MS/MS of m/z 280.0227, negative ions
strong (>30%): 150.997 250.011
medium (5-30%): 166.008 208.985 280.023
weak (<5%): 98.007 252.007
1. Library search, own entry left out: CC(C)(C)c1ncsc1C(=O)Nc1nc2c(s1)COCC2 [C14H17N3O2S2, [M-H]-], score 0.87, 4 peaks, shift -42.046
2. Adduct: [M-H]-
3. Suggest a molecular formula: C11H11N3O2S2
4. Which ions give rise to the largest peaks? 250.011 C10H8N3OS2-, 208.985 C8H5N2OS2-, 150.997 C6H3N2OS-
5. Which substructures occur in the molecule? amide, thiazole
6. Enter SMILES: Cc1ncc(C(=O)Nc2nc3c(s2)COCC3)s1
7. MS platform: Bruker timsTOF Pro 2
8. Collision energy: stepped 20/40/60 eV
9. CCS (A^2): 164.6
